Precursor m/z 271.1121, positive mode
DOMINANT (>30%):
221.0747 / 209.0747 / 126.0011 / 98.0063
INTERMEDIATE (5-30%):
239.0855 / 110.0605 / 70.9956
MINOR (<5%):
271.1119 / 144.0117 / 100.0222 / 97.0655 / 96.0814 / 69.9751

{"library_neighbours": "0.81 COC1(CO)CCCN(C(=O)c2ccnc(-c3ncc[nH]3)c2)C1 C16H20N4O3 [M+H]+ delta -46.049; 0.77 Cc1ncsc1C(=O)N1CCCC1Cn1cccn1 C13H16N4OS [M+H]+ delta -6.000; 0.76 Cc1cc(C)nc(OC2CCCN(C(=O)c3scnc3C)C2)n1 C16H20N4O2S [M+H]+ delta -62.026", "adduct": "[M+H]+", "formula": "C12H18N2O3S", "smiles": "COC1(CO)CCCN(C(=O)c2cc(C)sn2)C1", "name": "[3-methoxy-1-(5-methyl-1,2-thiazole-3-carbonyl)piperidin-3-yl]methanol", "instrument": "Bruker timsTOF Pro 2", "collision_energy": "20/40/60 eV combined", "ccs": "156.7"}
